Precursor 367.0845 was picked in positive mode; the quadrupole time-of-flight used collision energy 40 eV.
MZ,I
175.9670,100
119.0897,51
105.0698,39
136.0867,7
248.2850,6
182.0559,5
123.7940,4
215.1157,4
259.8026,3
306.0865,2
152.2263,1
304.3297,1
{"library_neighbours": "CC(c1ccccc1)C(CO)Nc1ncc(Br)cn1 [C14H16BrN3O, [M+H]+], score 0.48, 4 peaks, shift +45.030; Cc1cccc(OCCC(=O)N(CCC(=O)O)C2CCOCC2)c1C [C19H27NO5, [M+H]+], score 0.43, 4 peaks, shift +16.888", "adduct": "[M+Na]+", "formula": "C16H16N4O3S", "smiles": "c1ccc(NS(=O)(=O)c2ccc(OC)c(C)c2)c(-n2cccn2)n1"}
